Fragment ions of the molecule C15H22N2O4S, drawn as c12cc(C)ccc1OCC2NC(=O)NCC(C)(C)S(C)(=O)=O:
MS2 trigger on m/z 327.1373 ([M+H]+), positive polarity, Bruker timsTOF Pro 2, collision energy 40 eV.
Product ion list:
**S (> 30 %)** 152.075 [C5H14NO2S+]; 133.065 [C9H9O+]; 105.070 [C8H9+]; 72.081 [C4H10N+]
**M (5–30 %)** 81.000 [CH5O2S+]
**W (≤ 5 %)** 115.088 [C5H11N2O+]; 79.055 [C6H7+]; 77.039 [C6H5+]
CCS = 168.5
